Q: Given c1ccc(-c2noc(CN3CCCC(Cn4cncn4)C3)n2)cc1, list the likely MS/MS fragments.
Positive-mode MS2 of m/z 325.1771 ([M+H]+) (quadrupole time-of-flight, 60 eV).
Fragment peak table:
|mz|Height|
|:-:|:-:|
|77.039|13|
|79.055|17|
|81.070|13|
|82.065|10|
|94.066|16|
|95.073|10|
|108.056|13|
|108.081|13|
|110.097|100|
|131.061|12|
|136.087|75|
|179.130|42|
Collision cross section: 178.0
